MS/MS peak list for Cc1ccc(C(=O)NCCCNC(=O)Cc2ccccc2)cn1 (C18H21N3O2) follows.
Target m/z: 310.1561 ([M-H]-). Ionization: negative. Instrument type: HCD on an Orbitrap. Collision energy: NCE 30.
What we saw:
Peak m/z | RA [%] | assignment
192.113 | 100 | 
41.998 | 12 | CNO-
91.055 | 6 | C7H7-
117.034 | 3 | 
310.153 | 2 | 
99.056 | 2 | 
